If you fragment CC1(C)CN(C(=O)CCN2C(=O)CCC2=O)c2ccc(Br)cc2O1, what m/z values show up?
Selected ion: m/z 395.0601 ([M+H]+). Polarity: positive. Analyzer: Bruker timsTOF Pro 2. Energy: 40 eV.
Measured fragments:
strong (>30%): 126.0557 [C6H8NO2+] 154.0506 [C7H8NO3+]
medium (5-30%): 112.0396 [C5H6NO2+] 242.0185 [C10H13BrNO+]
weak (<5%): 84.0446 [C4H6NO+] 296.0329
CCS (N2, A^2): 186.4
